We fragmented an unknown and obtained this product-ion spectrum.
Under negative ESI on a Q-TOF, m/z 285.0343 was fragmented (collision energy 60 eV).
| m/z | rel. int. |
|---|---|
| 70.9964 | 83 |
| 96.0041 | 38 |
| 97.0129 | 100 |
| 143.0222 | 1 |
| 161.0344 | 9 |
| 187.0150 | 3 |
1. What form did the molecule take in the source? [M-H]-
2. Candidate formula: C14H10N2O3S
3. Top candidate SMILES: Cc1ccsc1C(=O)Nc1cccc2c1C(=O)NC2=O
